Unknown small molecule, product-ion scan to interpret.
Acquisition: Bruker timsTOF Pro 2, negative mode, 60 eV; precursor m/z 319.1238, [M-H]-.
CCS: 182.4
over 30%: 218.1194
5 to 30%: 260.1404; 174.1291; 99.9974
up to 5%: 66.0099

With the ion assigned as [M-H]-, the free molecule has mass 319.1238 + 1.0073 = 320.1311.
Formula: C15H20N4O2S, +1.2 ppm, RDBE 8 (one of 47 candidates at 10 ppm).
Reading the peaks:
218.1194 C13H16NO2-, loss of C2H3N3S
174.1291 C12H16N-, loss of C3H3N3O2S
99.9974 C2H2N3S-, loss of C13H17NO2
Likely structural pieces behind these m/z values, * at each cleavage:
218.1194 *C(=O)CNC(=O)C12CC3CC(CC(C3)C1)C2
99.9974 *Nc1nncs1
Record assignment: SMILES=O=C(CNC(=O)C12CC3CC(CC(C3)C1)C2)Nc1nncs1; formula=C15H20N4O2S
